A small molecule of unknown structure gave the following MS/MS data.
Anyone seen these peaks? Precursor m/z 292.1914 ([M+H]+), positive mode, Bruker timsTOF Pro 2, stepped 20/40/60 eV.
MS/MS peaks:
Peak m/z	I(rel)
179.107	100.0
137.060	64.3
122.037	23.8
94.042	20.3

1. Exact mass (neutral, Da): 291.1834
2. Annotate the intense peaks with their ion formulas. 179.107 C11H15O2+, 137.060 C8H9O2+, 122.037 C7H6O2+, 94.042 C6H6O+
3. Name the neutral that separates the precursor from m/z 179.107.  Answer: C6H11NO
4. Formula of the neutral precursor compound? C17H25NO3
5. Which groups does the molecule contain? alcohol, methoxy, tertiary amine, benzene ring, piperidine, pyrrolidine
6. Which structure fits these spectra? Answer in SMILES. CCCOc1cc(CN2CC3C(CO)C3C2)ccc1OC
7. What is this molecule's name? [(1R,5S,6R)-3-[(4-methoxy-3-propoxyphenyl)methyl]-3-azabicyclo[3.1.0]hexan-6-yl]methanol
